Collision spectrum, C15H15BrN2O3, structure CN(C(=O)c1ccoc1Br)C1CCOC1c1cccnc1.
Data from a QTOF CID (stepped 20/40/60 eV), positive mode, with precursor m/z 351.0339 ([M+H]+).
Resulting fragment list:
* 351.0342,100 <C15H16BrN2O3+>
* 265.9815,3
* 172.9237,42 <C5H2BrO2+>
* 161.1080,7 <C10H13N2+>
* 148.0762,88 <C9H10NO+>
* 133.0524,2 <C8H7NO+>
* 131.0498,11 <C9H7O+>
* 130.9130,5
* 130.0656,7 <C9H8N+>
* 121.0652,3 <C8H9O+>
* 120.0811,3 <C8H10N+>
* 116.9336,3 <C3H2Br+>
* 103.0543,4 <C8H7+>
* 80.0501,4 <C5H6N+>
* 79.0423,2 <C5H5N+>
